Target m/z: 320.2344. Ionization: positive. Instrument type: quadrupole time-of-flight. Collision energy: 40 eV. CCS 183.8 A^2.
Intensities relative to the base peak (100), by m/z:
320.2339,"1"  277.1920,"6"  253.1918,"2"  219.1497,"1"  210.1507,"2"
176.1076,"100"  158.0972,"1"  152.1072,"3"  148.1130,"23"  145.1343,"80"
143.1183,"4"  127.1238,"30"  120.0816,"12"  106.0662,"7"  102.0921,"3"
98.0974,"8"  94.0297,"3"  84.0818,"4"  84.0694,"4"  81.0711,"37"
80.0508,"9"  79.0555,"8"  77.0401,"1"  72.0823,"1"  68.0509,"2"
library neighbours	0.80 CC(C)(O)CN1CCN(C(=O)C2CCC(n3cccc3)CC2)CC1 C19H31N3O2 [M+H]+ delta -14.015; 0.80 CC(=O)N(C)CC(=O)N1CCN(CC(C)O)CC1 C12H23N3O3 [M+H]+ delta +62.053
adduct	[M+H]+
candidate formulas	C15H30FN3O3 (0.0 ppm), C16H34NO3P (-1.6 ppm), C18H29N3O2 (+3.6 ppm), C13H30ClN7 (+6.3 ppm), C11H26FN9O (+8.4 ppm); 10 CHNOPSFCl formulas within 10 ppm
formula	C18H29N3O2
rdbe	6
smiles	CC(O)CN1CCN(C(=O)C2CCC(n3cccc3)CC2)CC1
